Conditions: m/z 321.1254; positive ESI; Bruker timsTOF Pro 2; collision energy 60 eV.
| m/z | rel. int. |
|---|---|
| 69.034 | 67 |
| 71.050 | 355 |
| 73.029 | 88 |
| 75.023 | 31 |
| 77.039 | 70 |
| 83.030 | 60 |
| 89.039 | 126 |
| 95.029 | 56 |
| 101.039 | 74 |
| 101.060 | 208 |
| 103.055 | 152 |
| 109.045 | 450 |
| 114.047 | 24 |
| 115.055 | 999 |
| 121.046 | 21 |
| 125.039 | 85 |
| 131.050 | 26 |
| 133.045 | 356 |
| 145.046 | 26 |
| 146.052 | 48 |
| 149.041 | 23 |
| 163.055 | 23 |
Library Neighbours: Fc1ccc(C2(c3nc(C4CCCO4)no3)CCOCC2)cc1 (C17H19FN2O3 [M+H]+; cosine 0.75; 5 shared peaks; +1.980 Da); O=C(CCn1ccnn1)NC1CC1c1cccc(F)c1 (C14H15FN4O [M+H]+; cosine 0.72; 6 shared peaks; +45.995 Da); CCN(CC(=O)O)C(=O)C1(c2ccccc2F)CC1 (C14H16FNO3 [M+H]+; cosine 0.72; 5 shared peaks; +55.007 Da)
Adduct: [M+H]+
Candidate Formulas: C16H17FN2O4 (+2.8 ppm), C12H16N8OS (+4.2 ppm), C16H20ClF3O (+8.3 ppm), C15H20F3O2P (+8.8 ppm); 58 CHNOPSFCl formulas within 10 ppm
Formula: C16H17FN2O4
Diagnostic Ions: 109.045 = fluorobenzyl
Smiles: COC1(c2nnc(C3(Oc4ccccc4F)CC3)o2)CCOC1
